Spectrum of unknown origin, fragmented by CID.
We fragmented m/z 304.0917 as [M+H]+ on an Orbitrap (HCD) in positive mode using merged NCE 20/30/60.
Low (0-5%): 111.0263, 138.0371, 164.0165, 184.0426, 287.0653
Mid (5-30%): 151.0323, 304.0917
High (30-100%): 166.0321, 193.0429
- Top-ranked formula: C15H14FN3OS
- Elucidated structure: Cc1sc2nc(CNc3ccc(F)cc3)[nH]c(=O)c2c1C
